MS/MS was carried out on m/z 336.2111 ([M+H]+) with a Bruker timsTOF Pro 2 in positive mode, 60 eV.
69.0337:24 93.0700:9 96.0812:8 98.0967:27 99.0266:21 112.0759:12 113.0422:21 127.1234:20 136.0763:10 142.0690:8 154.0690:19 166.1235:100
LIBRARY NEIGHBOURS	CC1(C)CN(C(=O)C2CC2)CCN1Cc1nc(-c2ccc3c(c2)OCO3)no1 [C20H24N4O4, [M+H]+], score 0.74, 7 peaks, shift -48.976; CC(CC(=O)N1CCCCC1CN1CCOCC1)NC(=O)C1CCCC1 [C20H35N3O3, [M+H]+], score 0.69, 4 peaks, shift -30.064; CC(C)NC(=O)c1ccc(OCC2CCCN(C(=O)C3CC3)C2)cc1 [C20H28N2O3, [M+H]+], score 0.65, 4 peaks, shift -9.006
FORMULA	C18H29N3OS
FRAGMENTS	166.1235 C10H16NO+; 154.0690 C8H12NS+; 136.0763 C8H10NO+; 127.1234 C7H15N2+; 112.0759 C6H10NO+; 98.0967 C6H12N+; 93.0700 C7H9+; 69.0337 C4H5O+
RDBE	6
SMILES	CC(C)(C)c1csc(CN2CCN(C(=O)C3CC3)CC2(C)C)n1
